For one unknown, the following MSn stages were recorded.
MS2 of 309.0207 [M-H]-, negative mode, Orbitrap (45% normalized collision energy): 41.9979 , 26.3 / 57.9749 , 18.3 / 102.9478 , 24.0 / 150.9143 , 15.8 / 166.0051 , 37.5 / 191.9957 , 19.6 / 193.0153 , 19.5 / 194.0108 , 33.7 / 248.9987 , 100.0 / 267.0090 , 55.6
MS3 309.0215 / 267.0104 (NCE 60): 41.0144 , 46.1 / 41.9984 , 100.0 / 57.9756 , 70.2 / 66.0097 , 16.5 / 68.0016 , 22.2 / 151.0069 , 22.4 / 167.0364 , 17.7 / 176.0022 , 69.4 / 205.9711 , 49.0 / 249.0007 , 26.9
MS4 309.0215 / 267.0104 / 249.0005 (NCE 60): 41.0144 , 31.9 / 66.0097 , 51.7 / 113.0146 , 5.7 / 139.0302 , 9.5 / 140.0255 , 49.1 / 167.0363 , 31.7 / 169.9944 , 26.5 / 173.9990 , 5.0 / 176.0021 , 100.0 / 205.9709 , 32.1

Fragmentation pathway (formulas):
C12H10ClN4O2S-, minus C2H2O gives C10H8ClN4OS-, minus H2O gives C10H6ClN4S-
{"formula": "C12H11ClN4O2S", "smiles": "CSc1nc(=O)c(-c2cc(Cl)ccc2NC(C)=O)n[nH]1"}
